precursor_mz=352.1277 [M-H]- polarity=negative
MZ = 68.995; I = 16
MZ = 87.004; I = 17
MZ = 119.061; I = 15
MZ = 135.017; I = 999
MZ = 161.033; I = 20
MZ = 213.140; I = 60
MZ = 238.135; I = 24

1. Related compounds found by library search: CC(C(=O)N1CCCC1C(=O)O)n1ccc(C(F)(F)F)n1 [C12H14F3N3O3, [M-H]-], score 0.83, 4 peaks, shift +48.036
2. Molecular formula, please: C17H18F3N3O2
3. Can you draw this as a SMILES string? C1CN(Cc2ccccc2C(=O)O)CCC1n1ccc(C(F)(F)F)n1
4. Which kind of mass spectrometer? Bruker timsTOF Pro 2
5. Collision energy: 40 eV
6. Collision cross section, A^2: 189.6
